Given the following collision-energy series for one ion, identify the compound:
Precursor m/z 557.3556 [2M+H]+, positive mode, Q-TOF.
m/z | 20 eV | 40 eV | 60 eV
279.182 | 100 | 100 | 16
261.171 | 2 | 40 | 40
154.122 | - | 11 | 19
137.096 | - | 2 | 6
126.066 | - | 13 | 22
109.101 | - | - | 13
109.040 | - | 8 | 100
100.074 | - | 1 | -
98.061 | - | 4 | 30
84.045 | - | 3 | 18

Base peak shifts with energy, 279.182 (C14H23N4O2+) first, then 109.040 (C5H5N2O+) at the top of the ramp.
fragments: 279.182 C14H23N4O2+; 261.171 C14H21N4O+; 126.066 C5H8N3O+; 109.101 C8H13+; 109.040 C5H5N2O+; 98.061 C5H8NO+; 84.045 C4H6NO+
formula: C14H22N4O2
smiles: Cc1c[nH]nc1C(=O)NC1CCC(=O)NC1C(C)(C)C
name: N-[(2S,3R)-2-tert-butyl-6-oxopiperidin-3-yl]-4-methyl-1H-pyrazole-3-carboxamide
